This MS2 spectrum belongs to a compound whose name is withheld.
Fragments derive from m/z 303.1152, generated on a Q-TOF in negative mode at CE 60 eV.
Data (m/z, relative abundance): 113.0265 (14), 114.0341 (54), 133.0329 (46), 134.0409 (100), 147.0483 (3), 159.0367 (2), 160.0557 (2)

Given [M-H]-, one obtains M = 303.1152 + 1.0073 = 304.1225 Da.
Taking C16H17FN2O3 from the 45 candidates at 10 ppm (+0.5 ppm error, RDBE 9).
Explaining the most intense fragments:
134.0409 C8H5FN-, loss of C8H11NO3
133.0329 C8H4FN-, loss of C8H12NO3
114.0341 C8H4N-, loss of C8H12FNO3
Possible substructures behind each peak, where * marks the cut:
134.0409 *c1cc2c(F)cccc2[nH]1
133.0329 *c1cc2c(F)cccc2[nH]1
114.0341 *c1cc2c(*)cccc2[nH]1
The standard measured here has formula C16H17FN2O3 and structure OC(=O)CC1CCN(C(=O)c2cc3c(F)cccc3[nH]2)CC1.
